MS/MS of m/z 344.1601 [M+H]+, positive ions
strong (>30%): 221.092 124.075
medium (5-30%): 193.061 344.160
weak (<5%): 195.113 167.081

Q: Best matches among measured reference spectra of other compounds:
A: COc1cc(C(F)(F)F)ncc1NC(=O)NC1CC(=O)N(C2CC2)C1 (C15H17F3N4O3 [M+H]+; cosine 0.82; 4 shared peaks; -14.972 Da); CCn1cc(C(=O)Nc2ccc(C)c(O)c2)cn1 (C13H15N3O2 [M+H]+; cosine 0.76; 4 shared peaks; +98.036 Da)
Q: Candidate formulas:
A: C18H21N3O4 (-1.1 ppm), C9H23FN7O4P (-1.4 ppm), C11H27ClN5O3P (-3.4 ppm); 25 CHNOPSFCl formulas within 5 ppm
Q: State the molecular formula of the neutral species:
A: C18H21N3O4
Q: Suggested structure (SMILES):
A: CCOC(=O)c1cc(NC(=O)Nc2cccc(OC)c2)c(C)nc1C
Q: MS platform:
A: Orbitrap ID-X
Q: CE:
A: 30% (normalized)
